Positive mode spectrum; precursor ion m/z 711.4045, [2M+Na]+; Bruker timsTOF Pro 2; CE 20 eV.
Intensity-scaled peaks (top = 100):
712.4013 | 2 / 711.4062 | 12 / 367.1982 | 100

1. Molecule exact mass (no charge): 344.2073
2. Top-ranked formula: C16H24N8O
3. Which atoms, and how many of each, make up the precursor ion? C32H48N16NaO2+
